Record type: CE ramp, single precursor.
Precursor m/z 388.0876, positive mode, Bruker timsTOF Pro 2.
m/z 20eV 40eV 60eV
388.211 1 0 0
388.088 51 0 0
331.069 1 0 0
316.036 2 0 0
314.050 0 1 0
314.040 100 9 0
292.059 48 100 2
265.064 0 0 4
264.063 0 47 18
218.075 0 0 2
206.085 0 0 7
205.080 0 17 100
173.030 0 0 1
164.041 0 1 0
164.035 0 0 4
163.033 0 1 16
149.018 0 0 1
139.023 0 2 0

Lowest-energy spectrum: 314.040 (C13H13N3NaOS2+) on top. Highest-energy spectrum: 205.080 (C11H13N2S+) on top.
{"adduct": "[M+Na]+", "formula": "C15H19N5O2S2", "smiles": "S(CC(=O)NC(=O)NC)c1nc(N)c2c3c(sc2n1)CC(C)CC3"}
